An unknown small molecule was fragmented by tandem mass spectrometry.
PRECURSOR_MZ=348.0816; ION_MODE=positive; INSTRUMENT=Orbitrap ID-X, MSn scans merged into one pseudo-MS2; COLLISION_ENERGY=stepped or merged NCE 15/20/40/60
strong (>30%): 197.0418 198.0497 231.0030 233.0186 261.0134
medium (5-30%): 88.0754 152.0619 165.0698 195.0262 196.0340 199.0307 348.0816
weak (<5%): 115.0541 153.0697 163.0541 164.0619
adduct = [M+H]+
neutral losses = C4H9NO (morpholine) to 261.0134
formula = C18H18ClNO2S
smiles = Clc1ccc(Sc2ccccc2)c(CC(=O)N2CCOCC2)c1
name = 4-{[5-chloro-2-(phenylsulfanyl)phenyl]acetyl}morpholine
